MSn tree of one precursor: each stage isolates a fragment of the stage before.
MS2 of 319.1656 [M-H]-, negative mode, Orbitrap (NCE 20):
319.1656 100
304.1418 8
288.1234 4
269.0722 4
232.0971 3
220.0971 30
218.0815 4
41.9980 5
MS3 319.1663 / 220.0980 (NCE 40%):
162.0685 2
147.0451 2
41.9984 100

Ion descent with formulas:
C17H23N2O4-, minus C5H9NO gives C12H14NO3-
So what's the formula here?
C17H24N2O4
Structure, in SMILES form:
C(CCC(=O)NC)NC(=O)c1cc(CC=C)c(OC)c(OC)c1
